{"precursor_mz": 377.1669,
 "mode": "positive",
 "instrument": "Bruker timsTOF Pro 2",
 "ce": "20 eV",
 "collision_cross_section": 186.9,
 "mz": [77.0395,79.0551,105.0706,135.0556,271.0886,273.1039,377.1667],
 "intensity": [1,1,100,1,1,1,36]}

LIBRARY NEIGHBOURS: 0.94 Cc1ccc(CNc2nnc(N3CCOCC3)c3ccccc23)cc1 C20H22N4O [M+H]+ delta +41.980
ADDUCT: [M+H]+
NEUTRAL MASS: 376.1587
FORMULA: C23H21FN2O2
SMILES: Cc1ccccc1CN(Cc1ccccn1)C(=O)C1Cc2cc(F)ccc2O1
